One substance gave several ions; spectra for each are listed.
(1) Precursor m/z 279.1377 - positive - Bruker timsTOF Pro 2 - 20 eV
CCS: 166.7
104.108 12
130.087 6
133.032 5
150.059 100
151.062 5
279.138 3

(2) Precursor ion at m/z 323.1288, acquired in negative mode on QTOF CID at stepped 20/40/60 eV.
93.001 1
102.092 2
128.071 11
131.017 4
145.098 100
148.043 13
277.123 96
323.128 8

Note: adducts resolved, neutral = 278.1304 from 279.1377 as [M+H]+, 278.1306 from 323.1288 as [M+HCOO]-.
Q: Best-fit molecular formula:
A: C11H22N2O4S
Q: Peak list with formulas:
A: from the [M+H]+ precursor, 150.059 C5H12NO2S+, 133.032 C5H9O2S+, 130.087 C6H12NO2+, 104.108 C5H14NO+
Q: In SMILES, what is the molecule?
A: S1(=O)(=O)CCCC(NC(=O)NC(CO)C(C)C)C1
